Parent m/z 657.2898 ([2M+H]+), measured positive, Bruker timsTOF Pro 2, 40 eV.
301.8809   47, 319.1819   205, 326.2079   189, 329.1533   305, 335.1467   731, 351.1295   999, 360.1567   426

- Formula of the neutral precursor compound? C18H20N2O4
